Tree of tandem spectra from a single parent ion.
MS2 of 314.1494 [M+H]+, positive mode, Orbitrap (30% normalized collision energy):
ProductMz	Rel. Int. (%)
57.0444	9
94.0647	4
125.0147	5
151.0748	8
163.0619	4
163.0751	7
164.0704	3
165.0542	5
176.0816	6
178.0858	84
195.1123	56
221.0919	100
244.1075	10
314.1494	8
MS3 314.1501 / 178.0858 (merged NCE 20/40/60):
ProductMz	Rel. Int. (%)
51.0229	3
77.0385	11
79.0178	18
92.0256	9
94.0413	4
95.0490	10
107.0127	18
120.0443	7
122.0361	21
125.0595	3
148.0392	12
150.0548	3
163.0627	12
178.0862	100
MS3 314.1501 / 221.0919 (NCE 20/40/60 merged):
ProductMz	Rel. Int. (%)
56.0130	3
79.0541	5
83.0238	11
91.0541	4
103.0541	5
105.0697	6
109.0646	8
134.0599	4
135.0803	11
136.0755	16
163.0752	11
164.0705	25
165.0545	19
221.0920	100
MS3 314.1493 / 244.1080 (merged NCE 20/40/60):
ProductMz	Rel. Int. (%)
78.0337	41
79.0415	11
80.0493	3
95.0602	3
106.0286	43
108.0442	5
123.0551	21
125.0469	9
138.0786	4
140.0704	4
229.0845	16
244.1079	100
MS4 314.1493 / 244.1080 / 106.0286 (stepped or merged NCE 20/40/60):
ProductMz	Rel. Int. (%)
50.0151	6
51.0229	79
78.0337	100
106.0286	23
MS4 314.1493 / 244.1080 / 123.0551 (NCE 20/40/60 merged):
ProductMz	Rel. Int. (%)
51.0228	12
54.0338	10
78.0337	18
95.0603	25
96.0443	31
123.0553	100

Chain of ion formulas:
C17H20N3O3+, minus C7H8N2O gives C10H12NO2+
C17H20N3O3+, minus C6H7N gives C11H13N2O3+
{"formula": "C17H19N3O3", "smiles": "COc1ccc(C(C)=NNC(=O)Nc2ccccc2)c(OC)c1", "name": "1-(2,4-dimethoxyphenyl)ethanone N-phenylsemicarbazone"}
